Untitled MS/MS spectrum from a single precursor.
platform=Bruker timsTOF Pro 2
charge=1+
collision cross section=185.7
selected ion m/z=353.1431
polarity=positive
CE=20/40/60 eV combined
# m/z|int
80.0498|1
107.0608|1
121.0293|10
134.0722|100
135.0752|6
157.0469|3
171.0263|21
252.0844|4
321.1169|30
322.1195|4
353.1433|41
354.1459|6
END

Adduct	[M+H]+
Fragments	321.1169 C15H15F2N4O2+; 171.0263 C8H5F2O2+
Neutral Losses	CH4O (methanol) to 321.1169
Formula	C16H18F2N4O3
Groups	amide, methoxy, benzene ring
Smiles	COCc1nc2n(n1)CC(NC(=O)c1ccc(OC(F)F)cc1)CC2
Name	4-(difluoromethoxy)-N-[2-(methoxymethyl)-5H,6H,7H,8H-[1,2,4]triazolo[1,5-a]pyridin-6-yl]benzamide
